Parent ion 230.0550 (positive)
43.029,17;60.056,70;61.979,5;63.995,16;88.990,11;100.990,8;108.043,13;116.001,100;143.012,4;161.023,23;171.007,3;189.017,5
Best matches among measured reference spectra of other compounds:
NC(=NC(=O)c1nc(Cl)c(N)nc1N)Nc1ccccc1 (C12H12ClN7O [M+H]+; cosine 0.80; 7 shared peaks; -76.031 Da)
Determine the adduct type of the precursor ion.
[M+H]+
Neutral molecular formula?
C6H8ClN7O
Class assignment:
Pyrazines
Structure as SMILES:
Clc1nc(C(=O)N=C(N)N)c(N)nc1N
Identify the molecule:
Amiloride
Which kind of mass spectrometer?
Orbitrap ID-X
CE:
NCE 60%
